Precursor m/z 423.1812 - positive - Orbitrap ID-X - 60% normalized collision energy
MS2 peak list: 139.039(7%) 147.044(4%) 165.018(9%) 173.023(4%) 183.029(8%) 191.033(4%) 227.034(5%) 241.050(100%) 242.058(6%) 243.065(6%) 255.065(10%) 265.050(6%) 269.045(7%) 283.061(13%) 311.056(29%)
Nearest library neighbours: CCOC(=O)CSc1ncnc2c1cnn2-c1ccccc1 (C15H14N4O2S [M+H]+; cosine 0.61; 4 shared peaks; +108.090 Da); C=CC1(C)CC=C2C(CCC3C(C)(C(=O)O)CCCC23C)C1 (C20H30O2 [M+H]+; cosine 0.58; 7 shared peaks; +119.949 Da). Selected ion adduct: [M+H]+. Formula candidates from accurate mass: C12H25F3N6O7 (+0.6 ppm), C25H26O6 (+2.3 ppm), C21H30F4S2 (+3.4 ppm); 82 CHNOPSFCl formulas within 5 ppm. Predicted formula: C25H26O6. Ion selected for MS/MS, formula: C25H27O6+. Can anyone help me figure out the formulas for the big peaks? 311.056 C17H11O6+, 283.061 C16H11O5+, 269.045 C15H9O5+, 265.050 C16H9O4+, 255.065 C15H11O4+, 243.065 C14H11O4+, 242.058 C14H10O4+, 241.050 C14H9O4+. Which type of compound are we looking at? Phenylpropanoids and polyketides > Flavonoids > Flavones. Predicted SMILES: CC(C)=CCc1c(-c2ccc(O)cc2O)oc2c(CC=C(C)C)c(O)cc(O)c2c1=O. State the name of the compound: Mulberrin. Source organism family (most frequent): Moraceae.
